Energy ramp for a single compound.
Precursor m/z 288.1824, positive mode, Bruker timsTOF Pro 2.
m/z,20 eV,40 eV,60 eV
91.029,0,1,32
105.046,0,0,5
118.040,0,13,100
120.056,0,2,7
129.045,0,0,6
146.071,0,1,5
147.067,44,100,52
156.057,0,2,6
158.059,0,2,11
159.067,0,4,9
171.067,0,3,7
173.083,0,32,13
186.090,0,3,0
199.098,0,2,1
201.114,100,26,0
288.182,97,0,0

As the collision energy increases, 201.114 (C11H13N4+) gives way to 118.040 (C6H4N3+) as the dominant ion.
Adduct	[M+H]+
Fragments	201.114 C11H13N4+, 173.083 C9H9N4+, 147.067 C7H7N4+, 118.040 C6H4N3+, 91.029 C5H3N2+
Formula	C15H21N5O
Smiles	N#Cc1ccc(N2CCC(N3CCC(O)C3)CC2)nc1N
